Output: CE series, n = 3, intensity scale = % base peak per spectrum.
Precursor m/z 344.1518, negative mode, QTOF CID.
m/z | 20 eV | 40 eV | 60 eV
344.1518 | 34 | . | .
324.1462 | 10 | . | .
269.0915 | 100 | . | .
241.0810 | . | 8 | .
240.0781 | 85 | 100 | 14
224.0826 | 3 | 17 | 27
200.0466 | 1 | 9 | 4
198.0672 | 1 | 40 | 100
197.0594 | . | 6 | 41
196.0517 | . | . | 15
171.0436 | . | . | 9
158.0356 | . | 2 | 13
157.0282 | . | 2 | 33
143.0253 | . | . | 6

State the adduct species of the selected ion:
[M-H]-
Major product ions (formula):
324.1462 C17H18N5O2-, 269.0915 C13H11N5O2-, 197.0594 C13H9O2-
Which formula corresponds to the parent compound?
C17H20FN5O2
Tentative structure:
n1nc(C2CC2)n(-c2ccc(F)c(NC(=O)C(C)OCC3CC3)c2)n1
